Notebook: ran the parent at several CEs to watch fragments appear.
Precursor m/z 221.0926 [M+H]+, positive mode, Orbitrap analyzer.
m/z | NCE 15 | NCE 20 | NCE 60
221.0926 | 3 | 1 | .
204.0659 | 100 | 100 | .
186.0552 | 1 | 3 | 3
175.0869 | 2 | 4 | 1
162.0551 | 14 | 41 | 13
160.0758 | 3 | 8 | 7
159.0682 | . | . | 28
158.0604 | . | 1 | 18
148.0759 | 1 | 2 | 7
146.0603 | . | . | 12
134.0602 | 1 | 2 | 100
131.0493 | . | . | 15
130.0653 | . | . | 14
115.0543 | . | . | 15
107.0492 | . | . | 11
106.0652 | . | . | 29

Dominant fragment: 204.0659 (C11H10NO3+) at low energy, 134.0602 (C8H8NO+) at high energy.
1. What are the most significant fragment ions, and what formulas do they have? 204.0659 C11H10NO3+, 159.0682 C10H9NO+, 158.0604 C10H8NO+, 146.0603 C9H8NO+, 134.0602 C8H8NO+, 131.0493 C9H7O+, 130.0653 C9H8N+, 115.0543 C9H7+
2. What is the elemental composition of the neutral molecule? C11H12N2O3
3. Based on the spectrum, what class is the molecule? Organoheterocyclic compounds > Indoles and derivatives > Tryptamines and derivatives
4. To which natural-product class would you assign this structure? Amino acids and Peptides > Small peptides > Aminoacids
5. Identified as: 5-hydroxy-L-tryptophan
6. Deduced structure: NC(Cc1c[nH]c2ccc(O)cc12)C(=O)O
7. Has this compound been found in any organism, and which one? Homo sapiens
